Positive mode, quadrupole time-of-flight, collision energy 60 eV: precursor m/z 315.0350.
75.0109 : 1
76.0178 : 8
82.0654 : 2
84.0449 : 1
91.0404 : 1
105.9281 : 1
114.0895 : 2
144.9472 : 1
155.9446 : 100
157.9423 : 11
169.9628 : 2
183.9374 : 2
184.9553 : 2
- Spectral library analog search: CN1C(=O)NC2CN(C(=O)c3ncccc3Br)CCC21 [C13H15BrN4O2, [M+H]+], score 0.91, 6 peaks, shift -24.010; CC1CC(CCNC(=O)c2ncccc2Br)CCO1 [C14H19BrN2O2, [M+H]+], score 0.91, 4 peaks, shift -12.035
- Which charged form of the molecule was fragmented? [M+H]+
- Elemental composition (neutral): C12H15BrN2O3
- Peak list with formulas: 155.9446 C5H3BrN+, 76.0178 C5H2N+
- How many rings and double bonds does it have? 6
- Functional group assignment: amide, alcohol, methoxy, pyridine, pyrrolidine, aryl bromide
- Structure, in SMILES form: COC1CC(CO)N(C(=O)c2ncccc2Br)C1
